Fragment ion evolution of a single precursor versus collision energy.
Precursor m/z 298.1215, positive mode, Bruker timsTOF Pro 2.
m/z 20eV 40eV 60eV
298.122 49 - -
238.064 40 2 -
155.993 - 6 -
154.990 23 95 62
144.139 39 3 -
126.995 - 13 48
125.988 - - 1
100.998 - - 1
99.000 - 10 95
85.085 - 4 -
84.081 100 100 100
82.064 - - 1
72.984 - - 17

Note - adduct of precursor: [M+H]+. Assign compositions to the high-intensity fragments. 238.064 C12H13ClNO2+; 154.990 C7H4ClO2+; 144.139 C8H18NO+; 126.995 C6H4ClO+; 99.000 C5H4Cl+; 84.081 C5H10N+. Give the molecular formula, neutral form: C15H20ClNO3. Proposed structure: CCCOC1CCCN(C(=O)c2cc(Cl)ccc2O)C1.
